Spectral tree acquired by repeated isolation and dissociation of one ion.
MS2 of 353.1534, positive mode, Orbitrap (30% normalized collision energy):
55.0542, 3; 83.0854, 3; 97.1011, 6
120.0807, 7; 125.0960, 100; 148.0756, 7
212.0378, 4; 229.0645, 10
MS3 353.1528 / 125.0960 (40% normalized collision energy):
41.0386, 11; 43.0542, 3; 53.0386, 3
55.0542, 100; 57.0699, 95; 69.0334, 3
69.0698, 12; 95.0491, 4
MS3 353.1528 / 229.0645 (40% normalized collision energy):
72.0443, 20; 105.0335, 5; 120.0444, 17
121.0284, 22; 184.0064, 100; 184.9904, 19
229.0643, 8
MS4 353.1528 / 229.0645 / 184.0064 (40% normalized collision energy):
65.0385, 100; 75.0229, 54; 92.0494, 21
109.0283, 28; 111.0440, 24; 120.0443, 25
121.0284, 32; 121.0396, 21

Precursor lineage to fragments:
C17H25N2O4S+, minus C9H12N2O3S gives C8H13O+
Question: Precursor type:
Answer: [M+H]+
Question: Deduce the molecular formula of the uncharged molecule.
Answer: C17H24N2O4S
Question: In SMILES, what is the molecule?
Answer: CN(C)C(=O)c1ccc(S(=O)(=O)NC(=O)C2C(C)(C)C2(C)C)cc1
